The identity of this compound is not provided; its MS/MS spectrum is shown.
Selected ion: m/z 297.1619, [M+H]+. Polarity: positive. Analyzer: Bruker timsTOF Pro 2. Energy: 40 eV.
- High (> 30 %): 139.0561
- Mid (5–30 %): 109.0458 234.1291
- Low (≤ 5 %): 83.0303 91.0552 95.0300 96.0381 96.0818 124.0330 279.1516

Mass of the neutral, [M+H]+ basis: 297.1619 - 1.0073 = 296.1546 Da
Elemental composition C15H21FN2O3 (+3.4 ppm, RDBE 6), picked from 25 formulas within 10 ppm.
Annotated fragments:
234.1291 C14H17FNO+, loss of CH5NO2
139.0561 C8H8FO+, loss of C7H14N2O2
109.0458 C7H6F+, loss of C8H16N2O3; fluorobenzyl
The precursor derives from 2-{1-[(2-fluoro-5-methoxyphenyl)methyl]-3-hydroxypiperidin-3-yl}acetamide (C15H21FN2O3), SMILES COc1ccc(F)c(CN2CCCC(O)(CC(N)=O)C2)c1.
Closely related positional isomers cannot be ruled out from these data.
